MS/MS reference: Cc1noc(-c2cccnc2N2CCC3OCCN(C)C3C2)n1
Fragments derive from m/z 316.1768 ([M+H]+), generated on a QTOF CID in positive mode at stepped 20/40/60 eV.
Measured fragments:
119.061:2 132.065:3 140.107:2 157.076:4 158.083:9 160.051:3 175.087:3 176.095:11 189.077:5 201.078:3 202.095:2 213.078:2 215.093:2 218.093:2 241.109:18 259.120:15 316.178:100
Ion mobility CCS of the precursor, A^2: 174.5
